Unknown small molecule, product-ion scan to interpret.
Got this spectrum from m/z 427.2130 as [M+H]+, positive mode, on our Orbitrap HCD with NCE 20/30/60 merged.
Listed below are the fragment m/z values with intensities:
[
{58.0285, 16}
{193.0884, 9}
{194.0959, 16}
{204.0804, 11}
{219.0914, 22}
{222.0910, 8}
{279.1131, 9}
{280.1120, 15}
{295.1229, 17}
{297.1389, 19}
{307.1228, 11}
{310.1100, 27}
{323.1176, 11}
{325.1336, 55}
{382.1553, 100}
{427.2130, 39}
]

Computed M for [M+H]+: 427.2130 - 1.0073 = 426.2057
At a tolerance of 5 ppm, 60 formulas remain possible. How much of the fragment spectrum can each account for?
C17H28FN8O2P +0.1 ppm, 80%
C26H26N4O2 +0.3 ppm, 100%
C18H27F5N4O2 +0.7 ppm, 90%
C16H24F2N10O2 +1.3 ppm, 92%
C18H30N6O4S +1.9 ppm, 86%
Result: C26H26N4O2 explains the most MS/MS signal at +0.3 ppm, RDBE 16.
Main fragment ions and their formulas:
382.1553 C24H20N3O2+, loss of dimethylamine or ethylamine (C2H7N)
325.1336 C22H17N2O+, loss of C4H10N2O
310.1100 C21H14N2O+, loss of C5H13N2O
297.1389 C21H17N2+, loss of C5H10N2O2
295.1229 C21H15N2+, loss of C5H12N2O2
219.0914 C15H11N2+, loss of C11H16N2O2
194.0959 C14H12N+, loss of C12H15N3O2
Matched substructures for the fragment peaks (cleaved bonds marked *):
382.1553 *Cc1cccc(N=C(c2ccccc2)c2c(O)[nH]c3cc(C(=O)NC)ccc23)c1
325.1336 *Cc1cccc(N=C(c2ccccc2)c2c(O)[nH]c3cc(*)ccc23)c1
310.1100 *c1cccc(N=C(c2ccccc2)c2c(O)[nH]c3cc(*)ccc23)c1
194.0959 *Cc1cccc(N=C(*)c2ccccc2)c1
The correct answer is MEK inhibitor, C26H26N4O2, SMILES CNC(=O)c1ccc2c(C(=Nc3cccc(CN(C)C)c3)c3ccccc3)c(O)[nH]c2c1.
Can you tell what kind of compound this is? Organoheterocyclic compounds > Indoles and derivatives > Indolecarboxylic acids and derivatives
